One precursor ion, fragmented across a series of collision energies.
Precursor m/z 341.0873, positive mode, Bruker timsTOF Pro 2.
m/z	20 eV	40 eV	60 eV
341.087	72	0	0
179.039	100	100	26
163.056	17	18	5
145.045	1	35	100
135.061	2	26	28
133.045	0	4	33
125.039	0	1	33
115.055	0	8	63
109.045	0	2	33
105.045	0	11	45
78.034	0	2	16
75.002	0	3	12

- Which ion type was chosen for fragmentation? [M+H]+
- Give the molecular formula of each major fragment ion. 163.056 C10H8FO+; 145.045 C10H6F+; 135.061 C9H8F+; 133.045 C9H6F+; 125.039 C10H5+; 115.055 C9H7+; 109.045 C7H6F+
- Elemental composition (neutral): C17H13FN4OS
- Structure, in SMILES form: O=C(Nc1nnc(-c2ccccn2)s1)C1CC1c1ccc(F)cc1
